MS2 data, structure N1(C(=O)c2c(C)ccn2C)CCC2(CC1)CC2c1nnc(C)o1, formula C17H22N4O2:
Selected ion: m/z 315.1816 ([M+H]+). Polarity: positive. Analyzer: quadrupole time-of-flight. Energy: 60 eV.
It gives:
149.0716: 5 C8H9N2O+ / 135.0556: 2 C7H7N2O+ / 122.0604: 100 C7H8NO+ / 94.0655: 27 C6H8N+ / 93.0701: 2 C7H9+ / 93.0577: 12 C6H7N+ / 91.0546: 5 C7H7+ / 79.0549: 2 C6H7+ / 78.0347: 4 C5H4N+ / 77.0392: 17 C6H5+ / 67.0550: 7 C5H7+ / 65.0394: 3 C5H5+
